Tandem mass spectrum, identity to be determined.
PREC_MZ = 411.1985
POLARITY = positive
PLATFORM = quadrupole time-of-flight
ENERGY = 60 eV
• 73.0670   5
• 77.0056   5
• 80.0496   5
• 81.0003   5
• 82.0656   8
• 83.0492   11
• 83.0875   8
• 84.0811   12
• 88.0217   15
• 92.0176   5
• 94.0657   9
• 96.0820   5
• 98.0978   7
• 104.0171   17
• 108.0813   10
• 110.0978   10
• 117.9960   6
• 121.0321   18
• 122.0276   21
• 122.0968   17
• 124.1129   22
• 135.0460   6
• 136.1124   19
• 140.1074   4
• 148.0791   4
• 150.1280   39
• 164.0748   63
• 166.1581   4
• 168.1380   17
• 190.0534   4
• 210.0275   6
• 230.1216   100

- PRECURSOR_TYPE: [M+NH4]+
- Anyone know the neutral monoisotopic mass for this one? 393.1644
- Which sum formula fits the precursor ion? C17H35N2O5S2+
- Determine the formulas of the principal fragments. 230.1216 C11H20NO2S+; 164.0748 C6H14NO2S+; 150.1280 C10H16N+; 124.1129 C8H14N+; 122.0276 C3H8NO2S+
- Write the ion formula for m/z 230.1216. C11H20NO2S+
- Which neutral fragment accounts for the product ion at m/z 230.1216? C6H15NO3S
- Assigned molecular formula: C17H31NO5S2
- Sum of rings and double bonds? 3
- List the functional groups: amide
- Resolved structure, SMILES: CC(C)C(C(=O)N1CCC(C)S(=O)(=O)CC1)S(=O)(=O)C1CCCCC1
